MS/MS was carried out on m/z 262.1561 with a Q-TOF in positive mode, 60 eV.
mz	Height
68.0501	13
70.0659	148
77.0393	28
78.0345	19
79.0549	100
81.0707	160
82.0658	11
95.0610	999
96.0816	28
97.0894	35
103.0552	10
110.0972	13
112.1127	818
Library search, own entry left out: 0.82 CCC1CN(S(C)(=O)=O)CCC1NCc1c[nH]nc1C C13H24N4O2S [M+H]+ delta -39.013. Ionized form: [M+H-CH3OH]+. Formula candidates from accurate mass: C13H28NO4P (-1.9 ppm), C15H23N3O3 (+3.7 ppm), C9H24N7O2P (+7.3 ppm), C15H26ClF2N (+9.7 ppm); 15 CHNOPSFCl formulas within 10 ppm. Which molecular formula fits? C15H23N3O3. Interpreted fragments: 112.1127 C7H14N+, 95.0610 C5H7N2+, 81.0707 C6H9+, 79.0549 C6H7+, 70.0659 C4H8N+. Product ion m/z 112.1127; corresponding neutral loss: C7H6N2O2. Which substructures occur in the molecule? ester; amide; methoxy; pyrazole. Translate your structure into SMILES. COC(=O)C1(N(C)C(=O)Cc2cc(C)[nH]n2)CCCCC1.
